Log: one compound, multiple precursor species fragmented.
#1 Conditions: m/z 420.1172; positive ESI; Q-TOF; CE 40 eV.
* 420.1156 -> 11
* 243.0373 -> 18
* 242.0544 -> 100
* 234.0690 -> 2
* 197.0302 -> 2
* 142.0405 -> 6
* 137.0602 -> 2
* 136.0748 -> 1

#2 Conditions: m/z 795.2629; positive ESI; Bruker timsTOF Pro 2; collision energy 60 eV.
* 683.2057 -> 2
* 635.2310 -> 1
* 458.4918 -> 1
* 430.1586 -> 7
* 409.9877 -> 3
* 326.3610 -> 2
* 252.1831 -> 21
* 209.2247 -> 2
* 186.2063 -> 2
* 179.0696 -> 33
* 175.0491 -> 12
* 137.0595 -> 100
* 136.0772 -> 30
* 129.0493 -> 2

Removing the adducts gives 397.1280 from 420.1172 as [M+Na]+, 397.1278 from 795.2629 as [2M+H]+.
1. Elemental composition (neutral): C20H19N3O6
2. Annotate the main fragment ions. from the [2M+H]+ precursor, 179.0696 C10H11O3+, 175.0491 C9H7N2O2+, 137.0595 C8H9O2+, 136.0772 C8H10NO+
3. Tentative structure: COc1ccc(C(CC(=O)O)NC(=O)Cn2c(=O)[nH]c3ccccc3c2=O)cc1
4. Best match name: 3-[2-(2,4-dioxo-1,2,3,4-tetrahydroquinazolin-3-yl)acetamido]-3-(4-methoxyphenyl)propanoic acid
